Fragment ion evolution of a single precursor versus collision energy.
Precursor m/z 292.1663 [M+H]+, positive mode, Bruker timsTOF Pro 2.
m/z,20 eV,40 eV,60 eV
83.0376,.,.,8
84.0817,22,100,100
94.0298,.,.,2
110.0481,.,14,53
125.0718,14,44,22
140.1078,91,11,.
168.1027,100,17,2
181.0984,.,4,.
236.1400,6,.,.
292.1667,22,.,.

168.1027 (C9H14NO2+) is most intense at low collision energy but is overtaken by 84.0817 (C5H10N+) at high collision energy.
1. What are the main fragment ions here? 168.1027 C9H14NO2+, 140.1078 C8H14NO+, 125.0718 C6H9N2O+, 110.0481 C5H6N2O+, 84.0817 C5H10N+
2. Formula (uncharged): C15H21N3O3
3. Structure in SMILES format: C1CCC(C(=O)Nc2cnccc2OC)N(C(=O)CC)C1
